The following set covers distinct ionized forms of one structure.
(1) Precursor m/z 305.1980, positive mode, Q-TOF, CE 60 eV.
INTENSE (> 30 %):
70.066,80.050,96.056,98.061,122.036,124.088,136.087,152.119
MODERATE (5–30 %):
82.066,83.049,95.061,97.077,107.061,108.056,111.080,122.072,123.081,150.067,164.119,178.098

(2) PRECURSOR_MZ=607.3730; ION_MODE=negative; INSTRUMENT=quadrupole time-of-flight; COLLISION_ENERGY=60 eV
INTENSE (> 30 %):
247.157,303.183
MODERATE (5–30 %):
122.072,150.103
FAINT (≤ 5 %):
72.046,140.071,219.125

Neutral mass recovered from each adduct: 304.1907 from 305.1980 as [M+H]+; 304.1901 from 607.3730 as [2M-H]-.
Formula: C16H24N4O2
Fragments: from the [M+H]+ precursor, 152.119 C8H14N3+, 136.087 C7H10N3+, 124.088 C6H10N3+, 98.061 C5H8NO+, 70.066 C4H8N+
Smiles: CCC(=O)N1CCC(C(=O)Nc2cc(C3CC3)n(CC)n2)C1
Name: N-(5-cyclopropyl-1-ethyl-1H-pyrazol-3-yl)-1-propanoylpyrrolidine-3-carboxamide
